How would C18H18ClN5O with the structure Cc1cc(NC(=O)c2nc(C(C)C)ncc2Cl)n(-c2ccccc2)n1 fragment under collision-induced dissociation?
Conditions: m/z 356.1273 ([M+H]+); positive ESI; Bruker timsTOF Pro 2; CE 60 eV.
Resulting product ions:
# Strong [30-100%]
200.0824, 159.0554, 157.0637, 142.0294, 141.0217, 132.0448, 131.0609, 117.0575
Ion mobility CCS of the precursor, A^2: 183.4
